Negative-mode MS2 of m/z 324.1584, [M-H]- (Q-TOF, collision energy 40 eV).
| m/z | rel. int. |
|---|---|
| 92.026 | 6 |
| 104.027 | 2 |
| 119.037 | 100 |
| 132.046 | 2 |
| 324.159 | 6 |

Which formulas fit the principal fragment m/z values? 119.037 C5H3N4-; 92.026 C4H2N3-
Which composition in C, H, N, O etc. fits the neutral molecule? C16H19N7O
Calc. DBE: 11
What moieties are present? lactam, nitrile, pyrazole
Structure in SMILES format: Cc1c(C2C(CNc3nccnc3C#N)CC(=O)N2C)cnn1C
